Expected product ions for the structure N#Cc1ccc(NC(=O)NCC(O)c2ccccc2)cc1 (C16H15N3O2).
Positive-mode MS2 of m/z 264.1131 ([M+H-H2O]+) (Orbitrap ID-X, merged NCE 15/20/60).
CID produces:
minor (0-5%)	91.054
intermediate (5-30%)	93.070, 95.049, 264.113
dominant (30-100%)	103.054, 120.080
